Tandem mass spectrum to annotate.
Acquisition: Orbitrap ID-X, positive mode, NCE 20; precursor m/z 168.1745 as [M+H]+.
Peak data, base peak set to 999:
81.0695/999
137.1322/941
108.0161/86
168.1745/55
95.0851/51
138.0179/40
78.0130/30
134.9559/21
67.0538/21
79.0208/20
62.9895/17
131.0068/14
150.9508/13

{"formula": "C11H21N", "smiles": "CNC1(C)C2CCC(C2)C1(C)C", "name": "N,2,3,3-tetramethylbicyclo[2.2.1]heptan-2-amine"}
